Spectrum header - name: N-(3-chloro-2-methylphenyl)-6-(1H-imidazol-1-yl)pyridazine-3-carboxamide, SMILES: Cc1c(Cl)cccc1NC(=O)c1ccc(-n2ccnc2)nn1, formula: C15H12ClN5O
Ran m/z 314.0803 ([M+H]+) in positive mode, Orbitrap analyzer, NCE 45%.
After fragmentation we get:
# Tall [30-100%]
69.0446 [C3H5N2+]	79.0290 [C4H3N2+]	314.0807 [C15H13ClN5O+]
# Medium [5-30%]
52.0182 [C3H2N+]	140.0262 [C7H7ClN+]	168.0212 [C8H7ClNO+]	217.0292
# Short [0-5%]
97.0396	120.0556	218.0374
